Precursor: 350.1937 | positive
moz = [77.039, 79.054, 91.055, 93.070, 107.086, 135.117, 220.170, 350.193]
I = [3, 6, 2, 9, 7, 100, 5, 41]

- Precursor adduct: [M+H]+
- Which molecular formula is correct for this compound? C20H25F2NO2
- What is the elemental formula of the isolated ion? C20H26F2NO2+
- Which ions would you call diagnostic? 77.039 = phenyl
- Anyone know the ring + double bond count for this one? 8
- Groups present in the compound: amide; benzene ring; aryl fluoride
- Proposed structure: CC(COc1ccc(F)cc1F)NC(=O)C12CC3CC(CC(C3)C1)C2
- Instrument: Bruker timsTOF Pro 2
- Collision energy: 20/40/60 eV combined
- CCS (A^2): 184.5
